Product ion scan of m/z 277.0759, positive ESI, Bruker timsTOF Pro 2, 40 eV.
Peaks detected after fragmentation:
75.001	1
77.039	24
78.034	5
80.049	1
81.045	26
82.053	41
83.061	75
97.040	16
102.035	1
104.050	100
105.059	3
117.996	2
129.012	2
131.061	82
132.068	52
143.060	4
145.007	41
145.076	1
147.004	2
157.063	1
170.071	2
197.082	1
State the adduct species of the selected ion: [M+H]+. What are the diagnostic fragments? 77.039 = phenyl. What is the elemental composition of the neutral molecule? C12H12N4O2S. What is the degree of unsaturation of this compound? 9. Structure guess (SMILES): Cc1cccc(NS(=O)(=O)c2cnn(C)c2)c1C#N. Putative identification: N-(2-cyano-3-methylphenyl)-1-methyl-1H-pyrazole-4-sulfonamide.
